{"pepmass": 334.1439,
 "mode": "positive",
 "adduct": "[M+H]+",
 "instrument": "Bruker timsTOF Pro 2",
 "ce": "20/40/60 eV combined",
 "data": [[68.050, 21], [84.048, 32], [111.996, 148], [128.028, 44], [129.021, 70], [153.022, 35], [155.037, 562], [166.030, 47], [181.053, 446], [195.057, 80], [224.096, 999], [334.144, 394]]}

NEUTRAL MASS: 333.1356
PRECURSOR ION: C16H21ClN5O+
FRAGMENTS: 224.096 C11H15ClN3+; 181.053 C9H10ClN2+; 155.037 C7H8ClN2+
FORMULA: C16H20ClN5O
RDBE: 9
GROUPS: phenol, tertiary amine, aniline nitrogen, pyridine, piperazine, pyrimidine, aryl chloride
SMILES: Cc1cc(O)nc(C(C)N2CCN(c3ncccc3Cl)CC2)n1
NAME: 2-{1-[4-(3-chloropyridin-2-yl)piperazin-1-yl]ethyl}-6-methylpyrimidin-4-ol
